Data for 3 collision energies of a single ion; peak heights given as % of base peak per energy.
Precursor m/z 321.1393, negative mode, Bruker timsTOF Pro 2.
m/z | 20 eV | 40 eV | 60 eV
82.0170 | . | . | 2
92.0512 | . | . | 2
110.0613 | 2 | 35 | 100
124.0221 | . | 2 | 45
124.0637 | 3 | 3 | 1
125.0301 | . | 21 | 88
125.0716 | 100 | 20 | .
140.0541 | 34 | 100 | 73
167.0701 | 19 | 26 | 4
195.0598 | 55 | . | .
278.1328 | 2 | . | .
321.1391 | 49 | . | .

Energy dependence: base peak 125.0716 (C6H9N2O-) at low CE -> 110.0613 (C6H8NO-) at high CE.
Adduct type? [M-H]-
State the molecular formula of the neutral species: C15H22N4O2S
In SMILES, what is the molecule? CC(C)c1cc(NC(=O)NCc2nc(C(C)(C)C)cs2)no1
Record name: 1-[(4-tert-butyl-1,3-thiazol-2-yl)methyl]-3-[5-(propan-2-yl)-1,2-oxazol-3-yl]urea
